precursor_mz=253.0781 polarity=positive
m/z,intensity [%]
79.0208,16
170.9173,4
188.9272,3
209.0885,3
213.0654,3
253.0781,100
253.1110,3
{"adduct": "[M+H]+", "formula": "C12H10F2N2O2", "smiles": "C(F)(F)c1c(C(=O)O)cnn1-c1ccccc1C", "instrument": "Orbitrap ID-X", "collision_energy": "NCE 20"}
